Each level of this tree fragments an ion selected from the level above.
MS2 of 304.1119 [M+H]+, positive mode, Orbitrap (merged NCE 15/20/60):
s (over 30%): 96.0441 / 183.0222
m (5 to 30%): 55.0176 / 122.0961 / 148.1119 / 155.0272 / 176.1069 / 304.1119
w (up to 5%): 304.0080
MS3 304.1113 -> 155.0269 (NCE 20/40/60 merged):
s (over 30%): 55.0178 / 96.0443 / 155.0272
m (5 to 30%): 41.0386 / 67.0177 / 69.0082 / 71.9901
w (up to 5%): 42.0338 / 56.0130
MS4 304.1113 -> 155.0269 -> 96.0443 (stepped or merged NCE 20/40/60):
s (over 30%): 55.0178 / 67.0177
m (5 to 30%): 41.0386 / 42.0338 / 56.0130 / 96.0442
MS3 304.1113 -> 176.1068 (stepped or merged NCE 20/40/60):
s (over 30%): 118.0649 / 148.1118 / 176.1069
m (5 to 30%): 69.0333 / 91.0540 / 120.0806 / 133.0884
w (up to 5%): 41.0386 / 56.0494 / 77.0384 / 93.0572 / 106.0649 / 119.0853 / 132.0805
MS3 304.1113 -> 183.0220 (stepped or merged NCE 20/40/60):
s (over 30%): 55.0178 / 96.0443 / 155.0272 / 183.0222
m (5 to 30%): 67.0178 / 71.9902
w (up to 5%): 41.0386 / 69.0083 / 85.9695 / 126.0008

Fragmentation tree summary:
C15H18N3O2S+ -(C9H11NO)-> C6H7N2OS+ -(CHNS)-> C5H6NO+
C15H18N3O2S+ -(C8H11N)-> C7H7N2O2S+
Q: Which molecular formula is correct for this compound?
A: C15H17N3O2S
Q: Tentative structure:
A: Cc1ccc(C)c(NC(=O)CSc2nc(=O)cc(C)[nH]2)c1
